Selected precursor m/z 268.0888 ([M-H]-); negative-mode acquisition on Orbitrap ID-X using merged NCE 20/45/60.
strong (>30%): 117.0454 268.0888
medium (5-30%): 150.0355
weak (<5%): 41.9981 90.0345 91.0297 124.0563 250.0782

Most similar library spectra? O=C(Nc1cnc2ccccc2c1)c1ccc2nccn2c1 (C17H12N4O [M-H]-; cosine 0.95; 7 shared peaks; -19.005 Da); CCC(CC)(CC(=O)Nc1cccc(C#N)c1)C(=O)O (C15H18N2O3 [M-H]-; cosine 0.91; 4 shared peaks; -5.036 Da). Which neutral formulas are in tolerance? C15H12FN3O (-1.4 ppm), C7H14ClF2N7 (-2.4 ppm), C17H16ClN (-3.9 ppm), C8H9F2N9 (+4.4 ppm), C10H21ClNO3P (+4.9 ppm); 11 CHNOPSFCl formulas within 5 ppm. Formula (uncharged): C15H12FN3O. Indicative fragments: 41.9981 = cyanate. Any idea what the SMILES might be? Cc1cc(F)ccc1NC(=O)c1ccc2nccn2c1.
